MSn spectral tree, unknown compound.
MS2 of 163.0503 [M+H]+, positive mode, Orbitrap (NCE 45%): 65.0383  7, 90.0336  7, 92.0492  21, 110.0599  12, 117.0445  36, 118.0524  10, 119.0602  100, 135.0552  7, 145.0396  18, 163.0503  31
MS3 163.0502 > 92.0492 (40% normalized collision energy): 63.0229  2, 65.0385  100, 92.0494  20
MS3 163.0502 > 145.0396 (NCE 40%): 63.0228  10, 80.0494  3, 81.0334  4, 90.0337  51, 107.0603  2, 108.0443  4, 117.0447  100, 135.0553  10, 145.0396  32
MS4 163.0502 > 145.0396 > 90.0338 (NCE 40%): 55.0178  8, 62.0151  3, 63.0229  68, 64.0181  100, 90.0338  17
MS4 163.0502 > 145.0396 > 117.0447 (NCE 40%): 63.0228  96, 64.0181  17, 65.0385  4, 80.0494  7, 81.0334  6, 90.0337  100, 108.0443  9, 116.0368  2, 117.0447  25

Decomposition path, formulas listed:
C8H7N2O2+ -(H2O)-> C8H5N2O+ -(C2HNO)-> C6H4N+
C8H7N2O2+ -(H2O)-> C8H5N2O+ -(CO)-> C7H5N2+
Determine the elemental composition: C8H6N2O2. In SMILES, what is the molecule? O=C(O)c1c[nH]c2ncccc12.
